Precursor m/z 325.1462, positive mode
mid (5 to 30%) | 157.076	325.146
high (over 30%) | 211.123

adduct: [M+H]+
candidate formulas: C18H17FN4O (+0.9 ppm), C11H25N4O3PS (+1.3 ppm), C17H24O4S (-1.9 ppm), C10H21FN6O3S (+2.9 ppm), C16H22FN2O2P (-4.2 ppm); 21 CHNOPSFCl formulas within 5 ppm
formula: C18H17FN4O
fragments: 211.123 C14H15N2+, 157.076 C10H9N2+
groups: benzene ring; pyridine; piperidine; pyrimidine; aryl fluoride
smiles: n1cc(F)cnc1OC1CCN(c2ccc3ccccc3n2)CC1
instrument: Orbitrap ID-X
collision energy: 20% (normalized)
